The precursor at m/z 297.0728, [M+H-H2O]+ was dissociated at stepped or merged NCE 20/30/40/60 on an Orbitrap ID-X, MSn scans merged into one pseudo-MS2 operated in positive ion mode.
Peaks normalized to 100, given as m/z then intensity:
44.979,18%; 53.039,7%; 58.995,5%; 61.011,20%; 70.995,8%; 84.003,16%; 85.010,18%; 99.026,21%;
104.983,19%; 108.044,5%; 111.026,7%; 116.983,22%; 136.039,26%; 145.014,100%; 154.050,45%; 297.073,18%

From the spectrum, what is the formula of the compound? C13H18N2O3S2. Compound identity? N-[(6-hydroxy-1,4-dithiepan-6-yl)methyl]-1-methyl-2-oxo-1,2-dihydropyridine-3-carboxamide. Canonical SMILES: c1(=O)c(C(=O)NCC2(O)CSCCSC2)cccn1C.
